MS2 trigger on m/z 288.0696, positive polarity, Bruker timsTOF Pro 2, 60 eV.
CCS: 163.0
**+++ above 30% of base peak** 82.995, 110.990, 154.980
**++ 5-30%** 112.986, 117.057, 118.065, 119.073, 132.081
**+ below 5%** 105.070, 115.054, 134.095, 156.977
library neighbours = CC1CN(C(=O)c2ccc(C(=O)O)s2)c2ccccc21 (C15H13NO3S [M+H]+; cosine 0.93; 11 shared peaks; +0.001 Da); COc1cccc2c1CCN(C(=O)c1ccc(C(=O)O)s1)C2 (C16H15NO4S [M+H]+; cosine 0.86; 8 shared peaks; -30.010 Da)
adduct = [M+H]+
formula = C15H13NO3S
smiles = c1ccc2c(c1C)N(C(=O)c1ccc(C(=O)O)s1)CC2
name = 5-(7-methyl-2,3-dihydro-1H-indole-1-carbonyl)thiophene-2-carboxylic acid
